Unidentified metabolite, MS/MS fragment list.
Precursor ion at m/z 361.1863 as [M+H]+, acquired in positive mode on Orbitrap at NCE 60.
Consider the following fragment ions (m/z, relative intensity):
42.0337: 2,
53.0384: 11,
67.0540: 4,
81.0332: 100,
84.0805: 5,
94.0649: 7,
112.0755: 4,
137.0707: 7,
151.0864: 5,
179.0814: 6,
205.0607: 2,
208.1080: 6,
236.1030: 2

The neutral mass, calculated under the [M+H]+ assumption, is 361.1863 - 1.0073 = 360.1790 Da.
For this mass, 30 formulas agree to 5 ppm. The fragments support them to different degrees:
C13H25ClN8O2 +0.3 ppm, 100%
C12H25N8O3P +0.8 ppm, 99%
C18H24N4O4 -2.0 ppm, 100%
C11H24N10O2S -3.9 ppm, 100%
Equal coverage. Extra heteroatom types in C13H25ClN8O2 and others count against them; C18H24N4O4 stands (-2.0 ppm, RDBE 9).
Consistent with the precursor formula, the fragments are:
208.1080 C10H14N3O2+, loss of C8H11NO2
179.0814 C9H11N2O2+, loss of C9H14N2O2
151.0864 C8H11N2O+, loss of C10H14N2O3
137.0707 C7H9N2O+, loss of C11H16N2O3
94.0649 C6H8N+, loss of C12H17N3O4
84.0805 C5H10N+, loss of C13H15N3O4; tetrahydropyridinium (piperidine type)
81.0332 C5H5O+, loss of C13H20N4O3
67.0540 C5H7+, loss of C13H18N4O4
53.0384 C4H5+, loss of C14H20N4O4
Name: 1-(3-ETHYL-1-METHYL-2,6-DIOXO-1,2,3,6-TETRAHYDROPYRIMIDIN-4-YL)-N-[(FURAN-2-YL)METHYL]PIPERIDINE-3-CARBOXAMIDE; Formula: C18H24N4O4; SMILES: CCn1c(N2CCCC(C(=O)NCc3ccco3)C2)cc(=O)n(C)c1=O
